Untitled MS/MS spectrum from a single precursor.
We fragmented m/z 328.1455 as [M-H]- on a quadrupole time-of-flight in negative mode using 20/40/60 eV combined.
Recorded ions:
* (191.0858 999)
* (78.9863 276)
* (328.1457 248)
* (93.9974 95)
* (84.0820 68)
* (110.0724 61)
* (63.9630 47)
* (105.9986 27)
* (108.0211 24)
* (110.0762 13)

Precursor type [M-H]-; M(neutral) = 328.1455 + 1.0073 = 329.1528 Da.
Mass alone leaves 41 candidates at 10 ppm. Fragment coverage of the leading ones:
C10H24FN5O4S -1.6 ppm, 100%
C13H23N5O3S +1.9 ppm, 100%
C11H28N3O4PS -3.2 ppm, 99%
Tied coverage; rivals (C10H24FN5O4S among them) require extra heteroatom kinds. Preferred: C13H23N5O3S, +1.9 ppm, RDBE 5.
Given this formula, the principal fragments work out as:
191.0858 C7H15N2O2S-, loss of C6H7N3O
110.0724 C5H8N3-, loss of C8H14N2O3S
93.9974 CH4NO2S-, loss of C12H18N4O
84.0820 C5H10N-, loss of C8H12N4O3S
78.9863 CH3O2S-, loss of C12H19N5O
63.9630 O2S-, loss of C13H22N5O
Bond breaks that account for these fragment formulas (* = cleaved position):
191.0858 *N(C)C1CCN(S(C)(=O)=O)CC1
110.0724 *Nc1cnn(CC)c1
93.9974 *N(*)S(C)(=O)=O
84.0820 *C1CCN(*)CC1
Everything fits 3-(1-ethyl-1H-pyrazol-4-yl)-1-(1-methanesulfonylpiperidin-4-yl)-1-methylurea, C13H23N5O3S, SMILES CCn1cc(NC(=O)N(C)C2CCN(S(C)(=O)=O)CC2)cn1.
